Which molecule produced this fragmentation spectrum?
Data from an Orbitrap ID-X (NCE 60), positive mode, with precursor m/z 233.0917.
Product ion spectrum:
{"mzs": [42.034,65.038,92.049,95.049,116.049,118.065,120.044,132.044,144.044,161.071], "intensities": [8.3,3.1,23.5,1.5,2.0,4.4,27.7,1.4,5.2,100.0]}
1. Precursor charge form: [M+H]+
2. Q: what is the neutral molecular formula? C12H12N2O3
3. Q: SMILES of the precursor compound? Cc1nc2ccccc2c(=O)n1C(C)C(=O)O
